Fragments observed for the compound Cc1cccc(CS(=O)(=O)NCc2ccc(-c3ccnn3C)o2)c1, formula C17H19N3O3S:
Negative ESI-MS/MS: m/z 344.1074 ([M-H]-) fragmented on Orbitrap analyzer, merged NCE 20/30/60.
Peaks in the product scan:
m/z           интенсивность отнесение
63.962        1.00          O2S-
169.033       0.11          C8H9O2S-
174.066       0.08          C9H8N3O-
175.075       0.09          C9H9N3O-
184.043       0.02          C8H10NO2S-
344.108       0.73
